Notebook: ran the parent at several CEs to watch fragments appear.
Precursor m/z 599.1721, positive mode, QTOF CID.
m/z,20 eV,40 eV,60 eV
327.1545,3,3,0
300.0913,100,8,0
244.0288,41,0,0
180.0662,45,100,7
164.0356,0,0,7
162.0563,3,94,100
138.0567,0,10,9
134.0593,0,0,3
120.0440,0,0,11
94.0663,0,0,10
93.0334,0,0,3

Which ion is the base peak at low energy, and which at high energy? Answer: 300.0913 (C13H18NO5S+) and 162.0563 (C9H8NO2+), respectively.
Question: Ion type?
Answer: [2M+H]+
Question: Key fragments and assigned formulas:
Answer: 300.0913 C13H18NO5S+; 180.0662 C9H10NO3+; 162.0563 C9H8NO2+; 120.0440 C7H6NO+; 94.0663 C6H8N+
Question: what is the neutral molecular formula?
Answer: C13H17NO5S
Question: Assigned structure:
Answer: CC(C)(C)S(=O)(=O)CC(=O)Nc1cccc(C(=O)O)c1
Question: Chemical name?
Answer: 3-[2-(2-methylpropane-2-sulfonyl)acetamido]benzoic acid
